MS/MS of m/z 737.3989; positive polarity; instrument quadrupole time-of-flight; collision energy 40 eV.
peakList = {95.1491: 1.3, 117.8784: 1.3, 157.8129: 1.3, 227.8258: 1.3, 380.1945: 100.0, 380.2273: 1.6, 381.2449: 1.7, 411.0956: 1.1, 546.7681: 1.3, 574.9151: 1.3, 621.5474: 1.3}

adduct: [2M+Na]+
formula: C20H27N3O3
fragments: 380.1945 C20H27N3NaO3+
